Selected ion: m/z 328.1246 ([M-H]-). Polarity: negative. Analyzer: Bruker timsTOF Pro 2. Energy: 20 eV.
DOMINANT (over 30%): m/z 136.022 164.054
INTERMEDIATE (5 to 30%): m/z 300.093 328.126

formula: C16H19N5OS
precursor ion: C16H18N5OS-
fragments: 300.093 C14H14N5OS-, 164.054 C9H10NS-, 136.022 C7H6NS-
smiles: O=C(NCc1nnc2n1CCC2)NC1CCSc2ccccc21
